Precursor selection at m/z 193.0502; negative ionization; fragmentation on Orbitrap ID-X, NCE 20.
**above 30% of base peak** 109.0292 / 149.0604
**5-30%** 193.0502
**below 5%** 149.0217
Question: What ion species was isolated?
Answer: [M-H]-
Question: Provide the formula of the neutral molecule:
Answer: C10H10O4
Question: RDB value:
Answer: 6
Question: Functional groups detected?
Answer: carboxylic acid, benzene ring
Question: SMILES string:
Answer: O=C(O)C1(C)COc2ccccc2O1
